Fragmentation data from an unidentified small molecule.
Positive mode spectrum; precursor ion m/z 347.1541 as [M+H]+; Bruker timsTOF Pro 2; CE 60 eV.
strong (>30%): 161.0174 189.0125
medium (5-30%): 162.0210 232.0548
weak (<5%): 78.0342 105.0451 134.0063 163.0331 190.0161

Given [M+H]+, one obtains M = 347.1541 - 1.0073 = 346.1468 Da.
69 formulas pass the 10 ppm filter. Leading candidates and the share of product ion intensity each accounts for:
C11H21F3N4O5 +1.2 ppm, 91%
C17H22N4O2S +1.4 ppm, 98%
C16H24ClFN2O3 +2.5 ppm, 92%
C10H25ClFN6O2P +5.5 ppm, 85%
Top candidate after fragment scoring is C17H22N4O2S at +1.4 ppm with RDBE 9.
Peak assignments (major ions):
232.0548 C11H10N3OS+, loss of C6H13NO
189.0125 C9H5N2OS+, loss of C8H18N2O
161.0174 C8H5N2S+, loss of C9H18N2O2
Substructure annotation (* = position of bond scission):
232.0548 *CCNC(=O)c1cnc(-c2ccccn2)s1
189.0125 *C(=O)c1cnc(-c2ccccn2)s1
161.0174 *c1cnc(-c2ccccn2)s1
Best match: CC1(C)COCCN1CCNC(=O)c1cnc(-c2ccccn2)s1 [C17H22N4O2S]
